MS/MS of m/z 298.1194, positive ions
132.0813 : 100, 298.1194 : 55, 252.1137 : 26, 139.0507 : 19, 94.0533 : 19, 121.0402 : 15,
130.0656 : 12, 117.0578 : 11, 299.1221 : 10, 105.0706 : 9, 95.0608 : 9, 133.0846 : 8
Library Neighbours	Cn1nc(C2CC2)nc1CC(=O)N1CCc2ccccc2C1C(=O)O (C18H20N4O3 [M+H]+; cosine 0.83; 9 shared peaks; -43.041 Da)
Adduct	[M+H]+
Candidate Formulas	C16H15N3O3 (+2.6 ppm), C12H19F3NO2P (+5.3 ppm), C8H20ClN7OS (-5.8 ppm), C11H15F4N3O2 (+7.0 ppm); 31 CHNOPSFCl formulas within 10 ppm
Formula	C16H15N3O3
Fragments	252.1137 C15H14N3O+; 132.0813 C9H10N+; 130.0656 C9H8N+; 121.0402 C6H5N2O+; 117.0578 C8H7N+; 105.0706 C8H9+; 95.0608 C5H7N2+; 94.0533 C5H6N2+
Smiles	OC(=O)C1c2ccccc2CCN1C(=O)Cc1cncnc1
Instrument	Bruker timsTOF Pro 2
Collision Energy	20/40/60 eV combined
Ccs	174.3
